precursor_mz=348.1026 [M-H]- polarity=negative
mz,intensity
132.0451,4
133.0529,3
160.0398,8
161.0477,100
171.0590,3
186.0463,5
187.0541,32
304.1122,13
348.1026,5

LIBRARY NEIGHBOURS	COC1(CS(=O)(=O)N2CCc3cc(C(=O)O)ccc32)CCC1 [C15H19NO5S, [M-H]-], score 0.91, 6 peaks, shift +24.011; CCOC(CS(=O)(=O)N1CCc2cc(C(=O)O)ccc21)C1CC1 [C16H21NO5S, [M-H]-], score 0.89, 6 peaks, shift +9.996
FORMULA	C16H19N3O4S
NEUTRAL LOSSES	CO2 (carbon dioxide) to 304.1122
GROUPS	carboxylic acid; aniline nitrogen; sulfonamide; benzene ring; pyrazole
SMILES	CCn1nc(C)c(S(=O)(=O)N2CCc3cc(C(=O)O)ccc32)c1C
INSTRUMENT	Orbitrap ID-X
COLLISION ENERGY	NCE 30
